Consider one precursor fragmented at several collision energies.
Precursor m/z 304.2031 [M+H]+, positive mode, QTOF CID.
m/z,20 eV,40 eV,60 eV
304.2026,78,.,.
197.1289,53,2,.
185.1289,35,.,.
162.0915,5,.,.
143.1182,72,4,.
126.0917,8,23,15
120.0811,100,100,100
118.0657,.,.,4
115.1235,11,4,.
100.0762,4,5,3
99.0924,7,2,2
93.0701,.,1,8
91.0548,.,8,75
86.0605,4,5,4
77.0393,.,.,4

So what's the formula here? C17H25N3O2
Predicted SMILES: Cc1ccccc1NCCC(=O)N1CCN(C)C(=O)C1(C)C
